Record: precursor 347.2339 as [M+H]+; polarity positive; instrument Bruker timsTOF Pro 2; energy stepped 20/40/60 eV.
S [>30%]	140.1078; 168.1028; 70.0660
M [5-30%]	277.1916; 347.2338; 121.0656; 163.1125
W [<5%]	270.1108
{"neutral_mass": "346.2256", "precursor_ion": "C20H31N2O3+", "fragments": "277.1916 C16H25N2O2+; 168.1028 C9H14NO2+; 163.1125 C11H15O+; 140.1078 C8H14NO+; 121.0656 C8H9O+; 70.0660 C4H8N+", "diagnostic_ions": "70.0660 = pyrrolinium (proline/pyrrolidine immonium)", "formula": "C20H30N2O3", "rdbe": "7", "groups": "amide, methoxy, benzene ring, pyrrolidine", "smiles": "CCCC(=O)N1CCCC1C(=O)NCC(C)(C)c1ccc(OC)cc1"}
